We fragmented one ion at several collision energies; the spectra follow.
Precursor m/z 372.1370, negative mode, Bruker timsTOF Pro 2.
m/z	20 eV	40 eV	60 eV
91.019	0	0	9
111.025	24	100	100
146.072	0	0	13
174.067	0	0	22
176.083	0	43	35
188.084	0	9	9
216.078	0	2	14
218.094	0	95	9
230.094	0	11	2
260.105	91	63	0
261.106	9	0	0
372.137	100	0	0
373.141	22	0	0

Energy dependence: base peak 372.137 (C19H19FN3O4-) at low CE -> 111.025 (C6H4FO-) at high CE.
ADDUCT: [M-H]-
FORMULA: C19H20FN3O4
SMILES: CC(=O)Nc1cc(NC(C)=O)cc(C(=O)NCCOc2ccccc2F)c1
